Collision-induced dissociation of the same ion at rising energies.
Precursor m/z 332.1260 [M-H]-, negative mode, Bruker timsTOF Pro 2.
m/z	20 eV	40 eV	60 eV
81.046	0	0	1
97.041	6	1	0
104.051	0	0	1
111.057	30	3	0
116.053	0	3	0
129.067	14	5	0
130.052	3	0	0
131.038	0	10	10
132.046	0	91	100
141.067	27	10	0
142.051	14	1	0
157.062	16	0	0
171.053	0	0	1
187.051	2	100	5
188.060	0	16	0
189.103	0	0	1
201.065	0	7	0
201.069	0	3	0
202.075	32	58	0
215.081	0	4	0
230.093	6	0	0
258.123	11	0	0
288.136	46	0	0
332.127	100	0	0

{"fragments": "288.136 C15H18N3O3-; 258.123 C14H16N3O2-; 202.075 C11H10N2O2-; 188.060 C10H8N2O2-; 187.051 C10H7N2O2-; 142.051 C6H8NO3-", "formula": "C16H19N3O5", "smiles": "COc1cc(-c2noc(CN3CCOCC3C(=O)O)n2)ccc1C", "name": "4-{[3-(3-methoxy-4-methylphenyl)-1,2,4-oxadiazol-5-yl]methyl}morpholine-3-carboxylic acid"}
